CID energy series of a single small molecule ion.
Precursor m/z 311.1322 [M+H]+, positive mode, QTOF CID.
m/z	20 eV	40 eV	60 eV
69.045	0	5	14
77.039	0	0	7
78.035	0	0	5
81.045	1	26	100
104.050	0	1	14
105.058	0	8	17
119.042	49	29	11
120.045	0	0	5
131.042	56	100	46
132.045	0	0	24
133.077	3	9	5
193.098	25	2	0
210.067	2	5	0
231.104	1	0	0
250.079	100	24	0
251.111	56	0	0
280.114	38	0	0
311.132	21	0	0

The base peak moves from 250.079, C12H10F2N3O+, at the lowest energy to 81.045, C4H5N2+, at the highest.
fragments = 280.114 C13H14F2N4O+; 251.111 C12H13F2N4+; 250.079 C12H10F2N3O+; 193.098 C10H13N2O2+; 131.042 C5H5F2N2+; 119.042 C4H5F2N2+; 104.050 C7H6N+; 81.045 C4H5N2+
formula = C14H16F2N4O2
smiles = CON(C)C(=O)c1ccc(NCc2nccn2C(F)F)cc1
